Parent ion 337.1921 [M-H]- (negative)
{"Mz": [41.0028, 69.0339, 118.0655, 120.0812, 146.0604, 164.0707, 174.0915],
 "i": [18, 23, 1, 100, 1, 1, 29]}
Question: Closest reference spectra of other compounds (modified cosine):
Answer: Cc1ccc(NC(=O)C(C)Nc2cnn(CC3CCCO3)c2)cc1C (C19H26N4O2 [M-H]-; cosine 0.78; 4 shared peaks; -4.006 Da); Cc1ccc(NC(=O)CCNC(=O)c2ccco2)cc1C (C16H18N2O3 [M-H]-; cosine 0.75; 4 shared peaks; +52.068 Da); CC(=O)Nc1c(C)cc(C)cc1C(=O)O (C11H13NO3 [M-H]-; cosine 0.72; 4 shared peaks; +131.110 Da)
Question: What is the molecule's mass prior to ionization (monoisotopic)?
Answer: 338.1994
Question: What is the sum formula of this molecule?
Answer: C21H26N2O2
Question: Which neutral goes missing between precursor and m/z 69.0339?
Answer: C17H20N2O
Question: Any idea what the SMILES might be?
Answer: Cc1ccc(NC(=O)CCCC(=O)Nc2ccc(C)c(C)c2)cc1C
Question: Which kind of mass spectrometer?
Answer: Orbitrap ID-X
Question: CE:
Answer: NCE 60
